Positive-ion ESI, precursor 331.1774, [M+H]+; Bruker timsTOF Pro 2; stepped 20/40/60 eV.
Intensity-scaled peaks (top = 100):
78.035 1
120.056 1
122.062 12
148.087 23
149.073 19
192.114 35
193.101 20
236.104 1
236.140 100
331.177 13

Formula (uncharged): C17H22N4O3
Functional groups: amide, pyridine, pyrazole
Putative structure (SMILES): CC1Cc2c(C(=O)NCCn3ccccc3=O)nn(C)c2C(C)O1
